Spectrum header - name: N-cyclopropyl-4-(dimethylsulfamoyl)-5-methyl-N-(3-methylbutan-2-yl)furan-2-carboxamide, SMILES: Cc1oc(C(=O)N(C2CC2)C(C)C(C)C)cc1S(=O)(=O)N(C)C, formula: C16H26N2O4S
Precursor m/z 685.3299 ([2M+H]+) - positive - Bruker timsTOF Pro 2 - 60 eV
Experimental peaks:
164.0718	2
216.0330	100
228.0309	8
273.0884	8
273.0942	2
CCS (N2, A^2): 249.0
